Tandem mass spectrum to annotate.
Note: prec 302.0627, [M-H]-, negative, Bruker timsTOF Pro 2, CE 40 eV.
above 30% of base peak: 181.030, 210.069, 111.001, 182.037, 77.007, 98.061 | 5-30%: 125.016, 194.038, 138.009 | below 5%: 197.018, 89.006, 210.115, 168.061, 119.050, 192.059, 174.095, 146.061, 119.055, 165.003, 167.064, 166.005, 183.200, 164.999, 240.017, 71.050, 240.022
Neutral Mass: 303.0696
Precursor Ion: C13H17ClNO3S-
Fragments: 210.069 C11H13ClNO-; 194.038 C10H9ClNO-; 182.037 C9H9ClNO-; 125.016 C7H6Cl-; 111.001 C6H4Cl-; 98.061 C5H8NO-; 77.007 C2H5OS-
Formula: C13H18ClNO3S
Rdbe: 5
Groups: amide, alcohol, benzene ring, aryl chloride
Smiles: CCC(NC(=O)CS(=O)CCO)c1ccc(Cl)cc1
Name: N-[1-(4-chlorophenyl)propyl]-2-(2-hydroxyethanesulfinyl)acetamide
